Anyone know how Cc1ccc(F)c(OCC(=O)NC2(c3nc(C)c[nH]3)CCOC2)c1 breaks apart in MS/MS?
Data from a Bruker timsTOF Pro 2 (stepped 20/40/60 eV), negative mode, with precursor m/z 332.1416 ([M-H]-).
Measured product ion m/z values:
│ No. │ m/z │ rel_int │
│ 1 │ 128.0294 │ 100 │
│ 2 │ 182.0576 │ 17 │
│ 3 │ 293.1227 │ 32 │
